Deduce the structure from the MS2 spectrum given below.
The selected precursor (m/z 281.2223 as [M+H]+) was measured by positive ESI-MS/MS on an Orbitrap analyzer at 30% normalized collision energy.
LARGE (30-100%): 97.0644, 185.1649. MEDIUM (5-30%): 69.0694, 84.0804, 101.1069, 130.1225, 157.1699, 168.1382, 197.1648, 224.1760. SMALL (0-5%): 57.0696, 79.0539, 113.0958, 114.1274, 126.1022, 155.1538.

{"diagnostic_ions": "84.0804 = tetrahydropyridinium (piperidine type), 57.0696 = butyl cation", "formula": "C16H28N2O2", "smiles": "CC(C)CC(=O)N1CCC(NC(=O)C2CC2(C)C)CC1"}
